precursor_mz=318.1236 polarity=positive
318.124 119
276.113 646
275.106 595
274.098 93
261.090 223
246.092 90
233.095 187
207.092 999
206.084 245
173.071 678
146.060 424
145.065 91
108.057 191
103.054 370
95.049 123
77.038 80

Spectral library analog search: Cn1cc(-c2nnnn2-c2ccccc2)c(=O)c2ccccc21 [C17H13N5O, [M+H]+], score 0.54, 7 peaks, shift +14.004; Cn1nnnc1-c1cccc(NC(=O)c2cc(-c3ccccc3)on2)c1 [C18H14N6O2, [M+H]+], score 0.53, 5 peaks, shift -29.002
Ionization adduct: [M+H]+
Elemental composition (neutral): C19H15N3O2
Annotated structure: COc1cccc(-c2cc3nc(-c4ccccc4)cc(=O)n3[nH]2)c1
MS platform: Orbitrap ID-X
CE: 60% (normalized)
